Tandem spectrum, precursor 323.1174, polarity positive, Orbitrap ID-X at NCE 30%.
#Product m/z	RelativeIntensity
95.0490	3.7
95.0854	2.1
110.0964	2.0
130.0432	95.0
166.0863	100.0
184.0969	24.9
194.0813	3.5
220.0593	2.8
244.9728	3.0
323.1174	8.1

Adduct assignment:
[M+H]+
Assigned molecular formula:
C14H18N4O3S
Proposed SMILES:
CCc1nnc(NC(=O)CN2C(=O)C3CCCCC3C2=O)s1
